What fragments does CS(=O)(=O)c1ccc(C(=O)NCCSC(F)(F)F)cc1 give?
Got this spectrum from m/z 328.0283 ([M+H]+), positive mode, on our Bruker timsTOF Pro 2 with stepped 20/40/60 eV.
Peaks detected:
peaks = [(65.0388, 2), (68.9948, 3, "CF3+"), (92.0261, 4), (93.0342, 13), (104.0264, 5), (106.0127, 9, "C3H5FNS+"), (120.0216, 2), (121.0293, 47), (128.9988, 8), (147.0684, 6, "C9H9NO+"), (183.0118, 100, "C8H7O3S+"), (185.0092, 6), (226.0534, 18, "C10H12NO3S+"), (242.0301, 5, "C10H12NO2S2+"), (328.0288, 5, "C11H13F3NO3S2+")]
CCS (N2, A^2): 173.1
